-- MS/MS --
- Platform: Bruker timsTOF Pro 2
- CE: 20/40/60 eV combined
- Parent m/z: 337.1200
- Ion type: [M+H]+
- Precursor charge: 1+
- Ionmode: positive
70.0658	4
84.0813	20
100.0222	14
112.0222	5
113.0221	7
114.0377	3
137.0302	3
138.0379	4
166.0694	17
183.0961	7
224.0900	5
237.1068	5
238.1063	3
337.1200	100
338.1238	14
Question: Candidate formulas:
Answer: C15H23F2O2PS (+0.8 ppm), C14H19F3N2O2S (+2.4 ppm), C9H14F2N8O4 (+6.3 ppm), C24H16O2 (-6.9 ppm), C14H25O5PS (-9.8 ppm); 81 CHNOPSFCl formulas within 10 ppm
Question: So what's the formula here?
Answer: C14H19F3N2O2S
Question: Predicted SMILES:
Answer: Cc1csc(C2CCCCN2C(=O)CCOCC(F)(F)F)n1
